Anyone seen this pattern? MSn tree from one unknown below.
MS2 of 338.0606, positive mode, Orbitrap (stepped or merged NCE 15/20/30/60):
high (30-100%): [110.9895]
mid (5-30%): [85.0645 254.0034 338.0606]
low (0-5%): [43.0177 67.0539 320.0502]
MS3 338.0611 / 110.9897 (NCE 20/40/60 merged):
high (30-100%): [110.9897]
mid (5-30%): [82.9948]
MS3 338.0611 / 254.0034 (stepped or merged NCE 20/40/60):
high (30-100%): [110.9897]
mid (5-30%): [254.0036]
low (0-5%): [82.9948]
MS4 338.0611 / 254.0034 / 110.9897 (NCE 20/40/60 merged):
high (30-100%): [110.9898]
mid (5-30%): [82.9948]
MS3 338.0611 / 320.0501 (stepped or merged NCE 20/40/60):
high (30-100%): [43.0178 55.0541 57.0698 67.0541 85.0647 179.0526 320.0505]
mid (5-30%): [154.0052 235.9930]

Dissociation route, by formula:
C16H17ClNO3S+, minus C11H14ClNO2 gives C5H3OS+
C16H17ClNO3S+, minus C5H8O gives C11H9ClNO2S+, minus C6H6ClNO gives C5H3OS+
C16H17ClNO3S+, minus H2O gives C16H15ClNO2S+
Q: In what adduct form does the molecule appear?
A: [M+H]+
Q: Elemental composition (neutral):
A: C16H16ClNO3S
Q: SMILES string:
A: O=C(Nc1cc(Cl)ccc1OCC1CCCO1)c1cccs1
